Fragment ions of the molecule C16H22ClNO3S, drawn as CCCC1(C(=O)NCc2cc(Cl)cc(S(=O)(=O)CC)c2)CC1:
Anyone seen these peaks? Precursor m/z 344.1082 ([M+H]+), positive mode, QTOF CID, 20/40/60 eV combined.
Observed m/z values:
{"mz": [217.0088, 344.1086, 125.0152, 188.9773, 89.0392, 124.0079, 260.0145, 141.0105, 142.9721], "i": [100, 41, 26, 22, 17, 17, 11, 9, 4]}
